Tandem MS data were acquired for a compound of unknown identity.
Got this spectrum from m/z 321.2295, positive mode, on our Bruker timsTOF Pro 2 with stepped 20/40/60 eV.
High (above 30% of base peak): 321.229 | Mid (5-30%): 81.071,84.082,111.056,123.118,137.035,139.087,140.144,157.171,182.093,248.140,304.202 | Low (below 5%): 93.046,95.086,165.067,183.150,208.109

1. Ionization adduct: [M+H]+
2. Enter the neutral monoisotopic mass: 320.2212
3. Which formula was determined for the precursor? C17H29N4O2+
4. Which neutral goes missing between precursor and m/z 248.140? C4H11N
5. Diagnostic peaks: 84.082 = tetrahydropyridinium (piperidine type)
6. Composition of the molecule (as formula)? C17H28N4O2
7. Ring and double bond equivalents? 6
8. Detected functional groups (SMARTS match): secondary amine; urea; pyridine; piperidine
9. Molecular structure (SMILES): CCOc1ncccc1NC(=O)NC1CC(C)(C)NC(C)(C)C1
10. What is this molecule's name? 3-(2-ethoxypyridin-3-yl)-1-(2,2,6,6-tetramethylpiperidin-4-yl)urea
